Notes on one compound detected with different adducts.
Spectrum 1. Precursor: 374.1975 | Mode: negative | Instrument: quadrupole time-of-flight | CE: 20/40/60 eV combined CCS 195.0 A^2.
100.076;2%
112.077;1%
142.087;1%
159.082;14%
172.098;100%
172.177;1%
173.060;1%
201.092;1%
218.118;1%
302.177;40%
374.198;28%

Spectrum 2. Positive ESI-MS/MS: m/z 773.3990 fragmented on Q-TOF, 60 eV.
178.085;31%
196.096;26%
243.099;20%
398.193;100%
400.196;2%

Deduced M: 375.2048 from 374.1975 as [M-H]-; 375.2049 from 773.3990 as [2M+Na]+.
Formula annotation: C21H29NO5. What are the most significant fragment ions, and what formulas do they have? from the [2M+Na]+ precursor, 398.193 C21H29NNaO5+, 243.099 C13H16NaO3+, 196.096 C8H15NNaO3+, 178.085 C8H13NNaO2+. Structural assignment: COc1ccc2c(c1)CCCC2CC(=O)N(CCC(=O)O)C1CCOCC1.
